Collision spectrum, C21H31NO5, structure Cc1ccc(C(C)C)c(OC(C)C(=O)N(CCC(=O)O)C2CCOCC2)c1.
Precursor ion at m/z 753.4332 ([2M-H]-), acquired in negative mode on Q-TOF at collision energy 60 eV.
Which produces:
149.0974 | 100; 172.0964 | 4; 232.1712 | 15; 304.1917 | 53; 376.2119 | 5
